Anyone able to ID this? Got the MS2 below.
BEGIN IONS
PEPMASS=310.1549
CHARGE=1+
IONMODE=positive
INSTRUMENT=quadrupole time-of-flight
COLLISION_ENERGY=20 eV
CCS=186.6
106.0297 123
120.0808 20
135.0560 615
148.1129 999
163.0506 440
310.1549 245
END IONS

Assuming [M+H-H2O]+, subtracting the adduct gives 310.1549 + 17.0033 = 327.1582 Da for the neutral.
10 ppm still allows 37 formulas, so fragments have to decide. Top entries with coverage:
C18H21N3O3 -0.3 ppm, 100%
C13H22ClN7O +2.3 ppm, 100%
C12H22N7O2P +2.8 ppm, 100%
C15H22FN3O4 -3.8 ppm, 100%
C11H18FN9O2 +4.4 ppm, 100%
Fragment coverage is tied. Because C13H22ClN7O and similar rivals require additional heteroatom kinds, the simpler C18H21N3O3 is chosen (-0.3 ppm; RDBE 10).
Candidate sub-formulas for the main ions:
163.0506 C8H7N2O2+, loss of C10H13N
148.1129 C10H14N+, loss of C8H6N2O2
135.0560 C7H7N2O+, loss of C11H13NO
106.0297 C6H4NO+, loss of C12H16N2O
Substructure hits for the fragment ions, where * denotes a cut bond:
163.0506 *Cn1cnc2c(c1=O)COCC2
Formula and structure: C18H21N3O3; Cc1ccccc1CN(C)C(=O)Cn1cnc2c(c1=O)COCC2
